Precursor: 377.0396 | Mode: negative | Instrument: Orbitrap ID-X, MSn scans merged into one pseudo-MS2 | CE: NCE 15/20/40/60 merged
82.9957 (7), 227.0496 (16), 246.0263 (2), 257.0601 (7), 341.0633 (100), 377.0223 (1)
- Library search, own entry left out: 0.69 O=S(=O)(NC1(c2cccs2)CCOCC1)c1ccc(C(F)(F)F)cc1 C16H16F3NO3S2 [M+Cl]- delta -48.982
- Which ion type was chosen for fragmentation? [M+Cl]-
- Uncharged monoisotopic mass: 342.0708
- Chemical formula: C14H18N2O4S2
- Proposed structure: Cc1noc(C)c1S(=O)(=O)NC1(c2cccs2)CCOCC1
